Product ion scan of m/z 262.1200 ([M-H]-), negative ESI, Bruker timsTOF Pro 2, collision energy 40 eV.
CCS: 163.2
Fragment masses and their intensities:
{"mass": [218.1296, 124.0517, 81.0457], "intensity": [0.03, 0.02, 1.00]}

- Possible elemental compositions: C13H17N3O3 (+1.1 ppm), C11H22NO4P (-5.2 ppm), C8H17F4N3O2 (+6.0 ppm), C13H20ClF2N (+7.8 ppm); 11 CHNOPSFCl formulas within 10 ppm
- Formula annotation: C13H17N3O3
- Can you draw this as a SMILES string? C1CC1C1CN(C(=O)c2cncn2C)CC1C(=O)O
